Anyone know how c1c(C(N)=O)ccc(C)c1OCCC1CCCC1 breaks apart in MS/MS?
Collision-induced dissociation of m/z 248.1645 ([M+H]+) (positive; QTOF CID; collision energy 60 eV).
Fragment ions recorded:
65.039 / 8 C5H5+; 77.039 / 43 C6H5+; 79.055 / 23 C6H7+; 81.071 / 16 C6H9+; 91.055 / 84 C7H7+; 94.042 / 100; 107.050 / 35 C7H7O+; 109.065 / 25 C7H9O+.
CCS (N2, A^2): 170.7
